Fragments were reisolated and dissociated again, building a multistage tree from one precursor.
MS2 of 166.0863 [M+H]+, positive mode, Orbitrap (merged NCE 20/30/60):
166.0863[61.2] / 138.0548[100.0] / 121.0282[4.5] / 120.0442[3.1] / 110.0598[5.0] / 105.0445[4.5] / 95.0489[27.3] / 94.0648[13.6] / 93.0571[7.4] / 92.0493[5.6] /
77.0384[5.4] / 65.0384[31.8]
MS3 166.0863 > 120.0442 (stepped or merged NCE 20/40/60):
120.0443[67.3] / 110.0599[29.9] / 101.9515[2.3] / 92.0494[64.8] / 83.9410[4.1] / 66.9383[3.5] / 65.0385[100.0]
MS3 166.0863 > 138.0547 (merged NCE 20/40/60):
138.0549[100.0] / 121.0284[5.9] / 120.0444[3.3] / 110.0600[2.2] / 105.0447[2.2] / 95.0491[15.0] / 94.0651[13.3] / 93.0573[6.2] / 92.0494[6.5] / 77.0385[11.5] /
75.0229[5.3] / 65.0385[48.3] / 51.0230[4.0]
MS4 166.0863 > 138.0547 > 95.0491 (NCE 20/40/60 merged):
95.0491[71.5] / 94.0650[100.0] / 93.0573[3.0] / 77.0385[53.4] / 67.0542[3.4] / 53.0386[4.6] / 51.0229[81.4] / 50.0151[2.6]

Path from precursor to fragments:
C9H12NO2+ -(C2H6O)-> C7H6NO+
C9H12NO2+ -(C2H4)-> C7H8NO2+ -(CHNO)-> C6H7O+
Assigned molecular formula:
C9H11NO2
Can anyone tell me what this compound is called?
Ethyl 3-aminobenzoate
Predicted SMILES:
CCOC(=O)c1cccc(N)c1
